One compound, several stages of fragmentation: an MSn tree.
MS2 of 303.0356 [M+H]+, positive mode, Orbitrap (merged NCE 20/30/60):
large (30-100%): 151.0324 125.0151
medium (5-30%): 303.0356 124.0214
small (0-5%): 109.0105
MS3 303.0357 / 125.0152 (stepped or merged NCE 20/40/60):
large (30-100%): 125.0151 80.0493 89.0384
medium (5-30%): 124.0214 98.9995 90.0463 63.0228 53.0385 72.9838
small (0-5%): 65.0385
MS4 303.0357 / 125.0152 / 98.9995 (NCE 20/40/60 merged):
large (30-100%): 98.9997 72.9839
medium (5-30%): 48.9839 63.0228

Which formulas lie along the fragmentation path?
C15H12ClN2OS+, minus C8H6N2OS gives C7H6Cl+, minus C2H2 gives C5H4Cl+
Formula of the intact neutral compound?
C15H11ClN2OS
Write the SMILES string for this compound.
O=C(Cc1ccccc1Cl)Nc1nc2ccccc2s1
